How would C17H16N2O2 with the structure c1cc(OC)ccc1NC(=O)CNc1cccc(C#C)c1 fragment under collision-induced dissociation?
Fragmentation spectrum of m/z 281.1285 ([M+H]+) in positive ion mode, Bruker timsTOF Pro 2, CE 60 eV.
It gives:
74.016:10[C6H2+] 75.023:49[C6H3+] 76.031:2[C6H4+] 77.039:53[C6H5+] 81.058:2[C5H7N+] 92.050:3[C6H6N+] 93.057:11[C6H7N+] 101.039:100[C8H5+] 102.046:55[C8H6+] 103.055:44[C8H7+] 109.053:4[C6H7NO+] 124.077:3[C7H10NO+] 128.050:5[C9H6N+] 129.047:4 130.065:56[C9H8N+]
CCS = 172.2
